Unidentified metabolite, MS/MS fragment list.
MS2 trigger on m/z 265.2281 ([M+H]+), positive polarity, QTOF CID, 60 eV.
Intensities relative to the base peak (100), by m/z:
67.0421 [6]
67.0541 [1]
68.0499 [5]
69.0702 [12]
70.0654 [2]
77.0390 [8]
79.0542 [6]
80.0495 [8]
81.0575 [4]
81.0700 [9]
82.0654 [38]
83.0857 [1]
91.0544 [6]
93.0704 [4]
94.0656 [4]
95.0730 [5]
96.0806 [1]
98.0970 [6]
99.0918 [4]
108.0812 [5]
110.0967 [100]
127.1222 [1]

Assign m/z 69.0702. C5H9+. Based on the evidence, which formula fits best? C16H28N2O. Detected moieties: amide, secondary amine, pyrrolidine. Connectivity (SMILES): O=C(CC1CCCCCC1)N1CCC2(CCCN2)C1.
